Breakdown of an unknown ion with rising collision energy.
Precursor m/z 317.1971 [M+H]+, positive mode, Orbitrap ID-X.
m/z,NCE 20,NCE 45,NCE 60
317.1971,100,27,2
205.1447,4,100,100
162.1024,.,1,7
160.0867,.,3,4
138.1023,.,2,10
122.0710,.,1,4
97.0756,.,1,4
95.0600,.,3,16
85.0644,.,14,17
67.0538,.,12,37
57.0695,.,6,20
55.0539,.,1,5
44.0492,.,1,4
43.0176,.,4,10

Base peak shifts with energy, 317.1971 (C17H25N4O2+) first, then 205.1447 (C11H17N4+) at the top of the ramp.
Formula: C17H24N4O2
Smiles: Cc1ccc(N2CC3CN(C(=O)C4CCOCC4)CC3C2)nn1
